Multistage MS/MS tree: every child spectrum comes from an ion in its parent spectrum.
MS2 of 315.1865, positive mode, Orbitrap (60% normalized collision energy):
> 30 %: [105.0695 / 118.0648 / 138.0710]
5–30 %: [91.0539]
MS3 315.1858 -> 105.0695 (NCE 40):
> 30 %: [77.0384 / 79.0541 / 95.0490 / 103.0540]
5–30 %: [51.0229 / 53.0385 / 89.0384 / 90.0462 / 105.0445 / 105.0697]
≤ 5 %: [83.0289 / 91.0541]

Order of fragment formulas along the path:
C19H24FN2O+ -(C11H15FN2O)-> C8H9+
adduct: [M+H]+
formula: C19H23FN2O
smiles: CN(C)C(CNC(=O)CCc1ccccc1)c1ccc(F)cc1
